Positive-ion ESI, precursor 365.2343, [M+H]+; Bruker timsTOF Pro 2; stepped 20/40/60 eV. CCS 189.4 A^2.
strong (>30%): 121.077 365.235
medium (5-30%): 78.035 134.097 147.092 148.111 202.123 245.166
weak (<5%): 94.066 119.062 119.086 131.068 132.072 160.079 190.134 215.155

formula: C22H28N4O
smiles: Cc1cc(C)c(N2CCC(N3CCN(c4ccccn4)CC3)C2=O)c(C)c1
name: 3-[4-(pyridin-2-yl)piperazin-1-yl]-1-(2,4,6-trimethylphenyl)pyrrolidin-2-one
